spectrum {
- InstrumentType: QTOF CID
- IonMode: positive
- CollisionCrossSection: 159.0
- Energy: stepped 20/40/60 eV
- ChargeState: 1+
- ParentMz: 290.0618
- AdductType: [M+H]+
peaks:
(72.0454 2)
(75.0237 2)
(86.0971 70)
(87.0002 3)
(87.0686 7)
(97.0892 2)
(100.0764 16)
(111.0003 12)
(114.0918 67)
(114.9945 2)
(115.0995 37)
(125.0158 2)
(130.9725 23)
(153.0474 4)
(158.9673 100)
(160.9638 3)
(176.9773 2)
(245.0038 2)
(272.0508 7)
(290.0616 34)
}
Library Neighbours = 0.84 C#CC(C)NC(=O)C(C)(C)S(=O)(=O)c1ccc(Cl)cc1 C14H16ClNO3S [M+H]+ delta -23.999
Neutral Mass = 289.0539
Formula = C12H16ClNO3S
Fragments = 158.9673 C6H4ClOS+, 130.9725 C5H4ClS+, 115.0995 C6H13NO+, 114.0918 C6H12NO+, 86.0971 C5H12N+
Smiles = CCNC(=O)C(C)(C)S(=O)(=O)c1ccc(Cl)cc1
Name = 2-(4-chlorobenzenesulfonyl)-N-ethyl-2-methylpropanamide
